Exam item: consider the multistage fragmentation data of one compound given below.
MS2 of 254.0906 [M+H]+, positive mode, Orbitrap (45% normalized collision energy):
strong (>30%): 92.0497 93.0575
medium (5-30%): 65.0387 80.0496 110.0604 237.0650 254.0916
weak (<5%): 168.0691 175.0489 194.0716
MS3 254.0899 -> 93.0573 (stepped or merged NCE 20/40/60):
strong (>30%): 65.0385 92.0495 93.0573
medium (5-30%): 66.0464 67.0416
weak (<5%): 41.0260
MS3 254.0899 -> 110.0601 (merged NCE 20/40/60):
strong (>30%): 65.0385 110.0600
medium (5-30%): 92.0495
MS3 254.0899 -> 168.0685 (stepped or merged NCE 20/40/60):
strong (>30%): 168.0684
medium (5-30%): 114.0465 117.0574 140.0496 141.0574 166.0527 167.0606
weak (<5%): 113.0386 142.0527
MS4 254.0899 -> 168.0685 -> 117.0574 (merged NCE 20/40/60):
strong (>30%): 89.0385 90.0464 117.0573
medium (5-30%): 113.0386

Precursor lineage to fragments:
C12H11F3N3+ -(C6H4F3N2)-> C6H7N+
C12H11F3N3+ -(CH3F3N)-> C11H8N2+ -(C3HN)-> C8H7N+
FORMULA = C12H10F3N3
SMILES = FC(F)(F)c1ccnc(NCc2cccnc2)c1
